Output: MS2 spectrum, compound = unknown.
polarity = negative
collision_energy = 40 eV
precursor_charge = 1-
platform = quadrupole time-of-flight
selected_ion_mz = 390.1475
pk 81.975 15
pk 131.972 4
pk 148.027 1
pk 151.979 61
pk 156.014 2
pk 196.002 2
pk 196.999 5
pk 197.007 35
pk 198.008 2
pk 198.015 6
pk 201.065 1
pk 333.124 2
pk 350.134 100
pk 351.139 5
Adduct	[M-H]-
Neutral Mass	391.1541
Formula	C17H24F3N3O2S
Smiles	CN(Cc1nc(C(F)(F)F)cs1)C(=O)NC1CCOC2(CCCCC2)C1
Name	3-methyl-1-{1-oxaspiro[5.5]undecan-4-yl}-3-{[4-(trifluoromethyl)-1,3-thiazol-2-yl]methyl}urea
